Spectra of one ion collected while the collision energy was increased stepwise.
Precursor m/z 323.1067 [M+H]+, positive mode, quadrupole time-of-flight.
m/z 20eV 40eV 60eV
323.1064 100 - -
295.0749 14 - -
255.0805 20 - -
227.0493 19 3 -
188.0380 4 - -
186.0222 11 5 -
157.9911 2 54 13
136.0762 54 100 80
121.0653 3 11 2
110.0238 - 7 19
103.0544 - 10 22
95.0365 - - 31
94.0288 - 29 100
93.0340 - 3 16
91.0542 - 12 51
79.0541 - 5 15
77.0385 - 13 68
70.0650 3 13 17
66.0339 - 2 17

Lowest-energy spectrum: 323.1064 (C15H19N2O4S+) on top. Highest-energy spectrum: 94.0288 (C5H4NO+) on top.
FRAGMENTS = 295.0749 C13H15N2O4S+, 255.0805 C11H15N2O3S+, 227.0493 C9H11N2O3S+, 186.0222 C7H8NO3S+, 157.9911 C5H4NO3S+, 136.0762 C8H10NO+, 121.0653 C8H9O+, 103.0544 C8H7+
FORMULA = C15H18N2O4S
SMILES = c1(S(=O)(=O)N2CCCC2c2ccco2)ccc(OCC)nc1
